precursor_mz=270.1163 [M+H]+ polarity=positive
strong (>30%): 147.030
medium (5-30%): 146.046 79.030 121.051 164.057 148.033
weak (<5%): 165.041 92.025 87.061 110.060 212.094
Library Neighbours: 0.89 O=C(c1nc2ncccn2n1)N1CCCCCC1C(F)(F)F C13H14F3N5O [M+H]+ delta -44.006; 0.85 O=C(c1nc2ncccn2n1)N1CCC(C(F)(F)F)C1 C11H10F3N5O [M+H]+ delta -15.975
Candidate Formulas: C11H13F2N5O (+0.8 ppm), C8H14F3N5O2 (-3.5 ppm), C12H22Cl2FN (-8.6 ppm); 16 CHNOPSFCl formulas within 10 ppm
Formula: C11H13F2N5O
Fragments: 164.057 C6H6N5O+, 147.030 C6H3N4O+, 146.046 C6H4N5+, 121.051 C5H5N4+
Smiles: CC(F)(F)C(C)(C)NC(=O)c1nc2ncccn2n1
Instrument: Bruker timsTOF Pro 2
Collision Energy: 40 eV
Ccs: 160.3
